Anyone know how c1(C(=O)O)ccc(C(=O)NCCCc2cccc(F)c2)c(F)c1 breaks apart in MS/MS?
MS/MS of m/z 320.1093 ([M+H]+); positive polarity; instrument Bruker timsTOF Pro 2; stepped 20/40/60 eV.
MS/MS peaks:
high (30-100%): 167.015
mid (5-30%): 109.045 320.110 83.030 139.020
CCS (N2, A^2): 167.9
